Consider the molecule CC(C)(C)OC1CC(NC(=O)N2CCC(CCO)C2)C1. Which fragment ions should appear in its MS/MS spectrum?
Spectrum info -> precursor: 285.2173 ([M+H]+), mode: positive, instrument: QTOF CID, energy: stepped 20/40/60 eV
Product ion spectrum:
mz: [285.2177, 116.1078, 142.0869, 99.0815, 98.0974, 229.1553, 81.0710, 159.1138, 79.0555]
intensity: [100, 88, 20, 12, 7, 6, 5, 3, 2]
